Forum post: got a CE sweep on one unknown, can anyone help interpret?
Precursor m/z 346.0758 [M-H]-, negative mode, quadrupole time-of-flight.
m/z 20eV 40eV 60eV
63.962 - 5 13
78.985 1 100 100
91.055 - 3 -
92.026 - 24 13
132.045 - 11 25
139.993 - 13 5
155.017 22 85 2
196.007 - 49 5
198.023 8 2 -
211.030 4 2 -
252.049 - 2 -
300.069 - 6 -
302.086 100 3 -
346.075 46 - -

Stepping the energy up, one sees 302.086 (C16H16NO3S-) lose its lead to 78.985 (CH3O2S-).
{"fragments": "302.086 C16H16NO3S-, 196.007 C8H6NO3S-, 155.017 C7H7O2S-, 139.993 C6H4O2S-, 132.045 C8H6NO-, 78.985 CH3O2S-, 63.962 O2S-", "formula": "C17H17NO5S", "smiles": "O=S(C)(=O)c1cccc(C(=O)NC(Cc2ccccc2)C(=O)O)c1"}
